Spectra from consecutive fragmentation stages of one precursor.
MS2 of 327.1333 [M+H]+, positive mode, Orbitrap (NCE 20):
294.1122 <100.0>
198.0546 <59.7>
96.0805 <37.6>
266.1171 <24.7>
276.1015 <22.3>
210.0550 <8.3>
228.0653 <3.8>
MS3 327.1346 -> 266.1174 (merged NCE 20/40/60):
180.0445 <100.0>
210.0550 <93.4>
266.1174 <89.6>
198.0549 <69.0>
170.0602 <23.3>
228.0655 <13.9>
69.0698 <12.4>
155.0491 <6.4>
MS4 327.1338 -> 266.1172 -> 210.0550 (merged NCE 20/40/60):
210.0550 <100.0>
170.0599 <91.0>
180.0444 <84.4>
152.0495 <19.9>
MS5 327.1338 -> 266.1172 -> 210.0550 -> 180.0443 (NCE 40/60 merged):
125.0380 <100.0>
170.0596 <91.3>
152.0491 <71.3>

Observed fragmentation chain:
C18H19N2O4+ -(CH3NO2)-> C17H16NO2+ -(C4H8)-> C13H8NO2+ -(CH2O)-> C12H6NO+
1. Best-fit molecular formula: C18H18N2O4
2. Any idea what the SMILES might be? N1(CCCCCC(=O)NO)C(=O)c2cccc3cccc(c23)C1=O
3. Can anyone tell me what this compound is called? scriptaid
